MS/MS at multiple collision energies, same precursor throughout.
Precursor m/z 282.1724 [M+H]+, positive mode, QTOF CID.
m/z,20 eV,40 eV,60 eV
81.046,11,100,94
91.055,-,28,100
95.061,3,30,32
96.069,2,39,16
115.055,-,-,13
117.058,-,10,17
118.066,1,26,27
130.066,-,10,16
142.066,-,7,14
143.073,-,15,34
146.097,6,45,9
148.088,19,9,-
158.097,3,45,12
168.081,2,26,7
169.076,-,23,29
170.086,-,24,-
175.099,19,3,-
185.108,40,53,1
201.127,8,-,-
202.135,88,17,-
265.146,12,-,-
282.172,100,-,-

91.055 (C7H7+) becomes the base peak at high energy, while 282.172 (C16H20N5+) holds that role at low energy.
{"formula": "C16H19N5", "smiles": "CCc1c(NCc2cn[nH]c2)cnn1-c1ccccc1C", "name": "5-ethyl-1-(2-methylphenyl)-N-[(1H-pyrazol-4-yl)methyl]-1H-pyrazol-4-amine"}
